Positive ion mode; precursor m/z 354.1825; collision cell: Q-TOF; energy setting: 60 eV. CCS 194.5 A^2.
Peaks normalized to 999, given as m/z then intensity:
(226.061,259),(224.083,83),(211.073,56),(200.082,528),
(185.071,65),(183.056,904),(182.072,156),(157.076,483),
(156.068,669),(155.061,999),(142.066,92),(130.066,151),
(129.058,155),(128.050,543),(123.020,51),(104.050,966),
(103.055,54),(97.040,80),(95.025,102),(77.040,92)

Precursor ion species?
[M+H]+
Exact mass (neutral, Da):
353.1739
Candidate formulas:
C18H28NO4P (-1.1 ppm), C20H23N3O3 (+3.6 ppm), C17H27N3O3S (-5.9 ppm), C17H25ClFN5 (-8.6 ppm), C14H28FN3O4S (-9.2 ppm); 45 CHNOPSFCl formulas within 10 ppm
Chemical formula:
C20H23N3O3
Tentative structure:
C1(NC(=O)c2cnc(-c3ccccc3)nc2)CCCCCCC1C(=O)O
Structure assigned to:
2-(2-phenylpyrimidine-5-amido)cyclooctane-1-carboxylic acid
